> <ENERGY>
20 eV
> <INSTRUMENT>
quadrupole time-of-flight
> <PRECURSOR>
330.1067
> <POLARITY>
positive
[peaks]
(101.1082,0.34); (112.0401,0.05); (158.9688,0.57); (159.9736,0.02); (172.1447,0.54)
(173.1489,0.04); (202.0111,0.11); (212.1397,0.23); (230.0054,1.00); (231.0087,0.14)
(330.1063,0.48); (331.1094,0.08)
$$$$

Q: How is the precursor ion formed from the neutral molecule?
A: [M+H]+
Q: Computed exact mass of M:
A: 329.0980
Q: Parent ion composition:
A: C12H20N5O2S2+
Q: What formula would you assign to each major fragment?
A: 230.0054 C7H8N3O2S2+, 212.1397 C10H18N3O2+, 202.0111 C6H8N3OS2+, 172.1447 C8H18N3O+, 158.9688 C4H3N2OS2+, 112.0401 C5H6NO2+, 101.1082 C5H13N2+
Q: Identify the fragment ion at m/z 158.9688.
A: C4H3N2OS2+
Q: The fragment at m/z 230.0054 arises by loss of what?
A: C5H12N2
Q: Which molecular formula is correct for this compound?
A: C12H19N5O2S2
Q: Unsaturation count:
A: 6
Q: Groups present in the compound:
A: amide, tertiary amine, thioether, piperazine
Q: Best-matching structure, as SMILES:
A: CN1CCN(C(=O)CN(C)C(=O)CSc2nncs2)CC1
